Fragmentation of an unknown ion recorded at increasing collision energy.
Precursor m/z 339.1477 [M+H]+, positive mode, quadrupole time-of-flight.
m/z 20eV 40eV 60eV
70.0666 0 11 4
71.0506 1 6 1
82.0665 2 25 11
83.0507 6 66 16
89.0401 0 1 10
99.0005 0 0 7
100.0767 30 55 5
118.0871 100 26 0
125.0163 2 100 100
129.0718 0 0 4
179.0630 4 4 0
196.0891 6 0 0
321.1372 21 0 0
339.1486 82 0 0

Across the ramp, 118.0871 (C5H12NO2+) is the base peak at the low end and 125.0163 (C7H6Cl+) at the high end.
fragments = 321.1372 C17H22ClN2O2+, 125.0163 C7H6Cl+, 118.0871 C5H12NO2+, 100.0767 C5H10NO+, 89.0401 C7H5+, 83.0507 C5H7O+, 82.0665 C5H8N+, 70.0666 C4H8N+
formula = C17H23ClN2O3
smiles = O=C(NCC1(O)CCOC1)NCC1(c2ccccc2Cl)CCC1
